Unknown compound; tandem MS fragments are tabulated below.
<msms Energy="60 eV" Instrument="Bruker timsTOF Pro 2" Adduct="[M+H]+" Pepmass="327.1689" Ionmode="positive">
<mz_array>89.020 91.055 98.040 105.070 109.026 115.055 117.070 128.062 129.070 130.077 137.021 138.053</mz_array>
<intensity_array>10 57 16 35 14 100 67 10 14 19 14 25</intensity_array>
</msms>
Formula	C17H21F3N2O
Smiles	Cc1ccccc1C1(CNC(=O)C2CNCC2C(F)(F)F)CC1
